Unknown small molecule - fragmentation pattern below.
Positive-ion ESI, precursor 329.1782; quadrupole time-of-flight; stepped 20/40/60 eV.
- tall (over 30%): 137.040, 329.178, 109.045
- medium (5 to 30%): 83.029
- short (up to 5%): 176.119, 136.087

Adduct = [M+H]+
Neutral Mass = 328.1699
Precursor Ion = C18H22FN4O+
Fragments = 176.119 C10H14N3+, 137.040 C8H6FO+, 109.045 C7H6F+
Diagnostic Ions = 109.045 = fluorobenzyl
Formula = C18H21FN4O
Rdbe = 10
Groups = amide, benzene ring, piperidine, aryl fluoride
Smiles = Cc1cc(C(=O)N2CCCC(c3nncn3C3CC3)C2)ccc1F
